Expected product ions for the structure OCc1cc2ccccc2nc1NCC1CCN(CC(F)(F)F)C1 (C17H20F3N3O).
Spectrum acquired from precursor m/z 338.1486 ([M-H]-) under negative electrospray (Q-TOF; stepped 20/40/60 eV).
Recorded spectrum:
30-100% | 143.0614, 288.1322, 318.1411, 338.1491
0-5% | 92.0513, 289.1413
Ion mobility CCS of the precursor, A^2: 178.5
